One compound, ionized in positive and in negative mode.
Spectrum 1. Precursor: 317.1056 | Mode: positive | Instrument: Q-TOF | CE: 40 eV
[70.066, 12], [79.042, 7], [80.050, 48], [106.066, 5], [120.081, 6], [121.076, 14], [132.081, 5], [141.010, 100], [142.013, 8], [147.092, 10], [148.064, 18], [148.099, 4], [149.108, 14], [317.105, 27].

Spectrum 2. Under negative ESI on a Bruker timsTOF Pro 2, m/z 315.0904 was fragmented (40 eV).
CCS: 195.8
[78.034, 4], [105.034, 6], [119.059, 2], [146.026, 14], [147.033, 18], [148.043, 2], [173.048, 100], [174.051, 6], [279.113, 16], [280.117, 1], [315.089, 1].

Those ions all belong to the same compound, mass 316.0983 from 317.1056 as [M+H]+; 316.0977 from 315.0904 as [M-H]-.
{"formula": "C17H17ClN2O2", "fragments": "from the [M+H]+ precursor, 149.108 C9H13N2+; 148.064 C8H8N2O+; 141.010 C7H6ClO+; 121.076 C7H9N2+; 80.050 C5H6N+", "smiles": "O=C(Cc1ccc(O)cc1Cl)N1CCCC1c1ccncc1"}
